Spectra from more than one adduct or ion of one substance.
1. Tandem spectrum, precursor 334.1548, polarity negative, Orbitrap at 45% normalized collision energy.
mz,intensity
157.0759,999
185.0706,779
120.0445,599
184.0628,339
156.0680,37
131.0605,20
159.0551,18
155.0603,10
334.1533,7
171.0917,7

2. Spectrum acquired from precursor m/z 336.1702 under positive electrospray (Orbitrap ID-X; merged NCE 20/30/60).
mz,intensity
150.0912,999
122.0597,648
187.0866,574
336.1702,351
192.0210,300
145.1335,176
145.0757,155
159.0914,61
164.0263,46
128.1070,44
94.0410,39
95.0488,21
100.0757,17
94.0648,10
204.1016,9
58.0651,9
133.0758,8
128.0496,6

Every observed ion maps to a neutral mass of 335.1621 from 334.1548 as [M-H]-, 335.1629 from 336.1702 as [M+H]+.
What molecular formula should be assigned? C20H21N3O2. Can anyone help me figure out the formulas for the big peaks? from the [M+H]+ precursor, 187.0866 C11H11N2O+, 159.0914 C10H11N2+, 150.0912 C9H12NO+, 145.0757 C9H9N2+, 122.0597 C7H8NO+. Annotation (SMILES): CCOc1ccc(N2CC(c3nc4ccc(C)cc4[nH]3)CC2=O)cc1.
